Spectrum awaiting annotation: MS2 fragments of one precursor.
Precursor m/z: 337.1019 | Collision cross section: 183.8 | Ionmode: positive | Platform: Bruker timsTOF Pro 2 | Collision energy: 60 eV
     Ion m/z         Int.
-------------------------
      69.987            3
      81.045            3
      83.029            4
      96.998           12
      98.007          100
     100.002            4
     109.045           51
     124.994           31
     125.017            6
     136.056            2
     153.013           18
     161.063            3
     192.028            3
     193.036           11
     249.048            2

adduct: [M+H]+
precursor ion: C16H18FN2O3S+
fragments: 193.036 C10H8FNS+; 192.028 C10H7FNS+; 125.017 C5H5N2S+; 109.045 C7H6F+; 96.998 C4H3NS+
diagnostic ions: 109.045 = fluorobenzyl
formula: C16H17FN2O3S
smiles: CC(C)(CNC(=O)c1cnc(Cc2ccc(F)cc2)s1)C(=O)O
name: 3-({2-[(4-fluorophenyl)methyl]-1,3-thiazol-5-yl}formamido)-2,2-dimethylpropanoic acid
